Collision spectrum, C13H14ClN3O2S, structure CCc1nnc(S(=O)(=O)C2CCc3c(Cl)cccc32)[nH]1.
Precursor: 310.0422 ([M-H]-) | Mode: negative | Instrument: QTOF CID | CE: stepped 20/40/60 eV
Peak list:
66.011 <0.39>, 95.049 <0.06>, 96.057 <0.07>, 159.011 <0.50>, 160.018 <0.29>, 310.043 <1.00>
